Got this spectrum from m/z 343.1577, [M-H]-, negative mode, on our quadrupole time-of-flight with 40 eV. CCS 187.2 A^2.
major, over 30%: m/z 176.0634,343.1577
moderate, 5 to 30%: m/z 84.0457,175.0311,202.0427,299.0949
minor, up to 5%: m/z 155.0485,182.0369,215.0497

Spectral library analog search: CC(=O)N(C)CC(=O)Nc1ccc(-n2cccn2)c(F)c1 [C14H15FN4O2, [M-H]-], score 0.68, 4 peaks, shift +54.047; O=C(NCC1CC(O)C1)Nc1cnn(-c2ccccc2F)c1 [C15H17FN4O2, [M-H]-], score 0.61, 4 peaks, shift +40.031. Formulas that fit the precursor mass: C18H21FN4O2 (+0.4 ppm), C10H28N6O3S2 (-4.2 ppm), C13H28O10 (-9.5 ppm); 51 CHNOPSFCl formulas within 10 ppm. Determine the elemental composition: C18H21FN4O2. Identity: N-[3-fluoro-4-(1H-pyrazol-1-yl)phenyl]-3-methyl-2-(2-oxopyrrolidin-1-yl)butanamide. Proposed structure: CC(C)C(C(=O)Nc1ccc(-n2cccn2)c(F)c1)N1CCCC1=O.
